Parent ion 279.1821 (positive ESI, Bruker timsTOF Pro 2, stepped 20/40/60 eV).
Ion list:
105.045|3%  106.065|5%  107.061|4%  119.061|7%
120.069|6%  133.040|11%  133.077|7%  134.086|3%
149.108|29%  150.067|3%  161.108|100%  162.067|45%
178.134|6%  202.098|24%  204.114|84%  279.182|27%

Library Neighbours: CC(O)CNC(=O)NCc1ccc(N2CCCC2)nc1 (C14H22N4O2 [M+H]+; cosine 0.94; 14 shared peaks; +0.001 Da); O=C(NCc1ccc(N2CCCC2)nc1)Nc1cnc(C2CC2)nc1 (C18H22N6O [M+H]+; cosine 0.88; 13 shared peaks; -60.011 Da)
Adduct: [M+H]+
Formula: C14H22N4O2
Precursor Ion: C14H23N4O2+
Name: 3-(1-hydroxypropan-2-yl)-1-{[6-(pyrrolidin-1-yl)pyridin-3-yl]methyl}urea
Smiles: CC(CO)NC(=O)NCc1ccc(N2CCCC2)nc1
